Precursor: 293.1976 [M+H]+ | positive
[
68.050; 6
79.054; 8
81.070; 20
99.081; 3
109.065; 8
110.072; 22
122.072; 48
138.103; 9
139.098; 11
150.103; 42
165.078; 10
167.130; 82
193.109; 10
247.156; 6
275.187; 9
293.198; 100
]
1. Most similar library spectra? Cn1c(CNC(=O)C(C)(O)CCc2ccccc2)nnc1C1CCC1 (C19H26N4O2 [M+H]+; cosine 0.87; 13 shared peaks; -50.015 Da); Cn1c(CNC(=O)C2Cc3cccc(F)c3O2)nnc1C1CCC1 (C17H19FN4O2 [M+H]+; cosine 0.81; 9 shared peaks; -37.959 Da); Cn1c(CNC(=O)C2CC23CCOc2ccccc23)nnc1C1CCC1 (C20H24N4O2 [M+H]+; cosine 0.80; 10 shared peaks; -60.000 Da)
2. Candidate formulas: C8H24N10S (-1.0 ppm), C15H24N4O2 (+1.4 ppm), C14H29ClN2O2 (-4.9 ppm), C13H23F3N4 (+9.7 ppm); 10 CHNOPSFCl formulas within 10 ppm
3. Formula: C15H24N4O2
4. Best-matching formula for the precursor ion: C15H25N4O2+
5. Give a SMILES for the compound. Cn1c(CNC(=O)C2(O)CCCCC2)nnc1C1CCC1
6. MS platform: Bruker timsTOF Pro 2
7. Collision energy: 20/40/60 eV combined
8. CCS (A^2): 175.5
